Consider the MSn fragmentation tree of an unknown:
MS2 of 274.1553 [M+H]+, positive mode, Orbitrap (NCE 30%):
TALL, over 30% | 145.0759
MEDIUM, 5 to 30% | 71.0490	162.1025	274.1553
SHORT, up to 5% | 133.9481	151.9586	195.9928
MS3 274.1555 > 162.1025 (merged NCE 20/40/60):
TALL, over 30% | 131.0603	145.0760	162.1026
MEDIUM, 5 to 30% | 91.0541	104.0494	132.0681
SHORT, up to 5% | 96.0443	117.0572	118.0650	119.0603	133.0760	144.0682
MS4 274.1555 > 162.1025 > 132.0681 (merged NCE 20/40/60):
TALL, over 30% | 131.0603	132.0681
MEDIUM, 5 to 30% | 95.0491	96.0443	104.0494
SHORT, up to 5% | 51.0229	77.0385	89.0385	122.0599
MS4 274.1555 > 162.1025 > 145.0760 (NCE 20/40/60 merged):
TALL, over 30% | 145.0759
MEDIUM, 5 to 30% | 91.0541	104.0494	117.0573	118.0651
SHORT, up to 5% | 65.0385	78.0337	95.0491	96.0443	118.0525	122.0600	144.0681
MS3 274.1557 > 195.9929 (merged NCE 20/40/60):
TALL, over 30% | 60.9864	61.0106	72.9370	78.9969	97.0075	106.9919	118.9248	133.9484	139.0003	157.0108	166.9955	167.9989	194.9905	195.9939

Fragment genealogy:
C15H20N3O2+ -(C6H8O2)-> C9H12N3+ -(CH4N)-> C8H8N2+
C15H20N3O2+ -(C6H8O2)-> C9H12N3+ -(H3N)-> C9H9N2+
Elemental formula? C15H19N3O2. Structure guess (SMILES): O=C(CC1CCCO1)NCCc1c[nH]c2ncccc12.
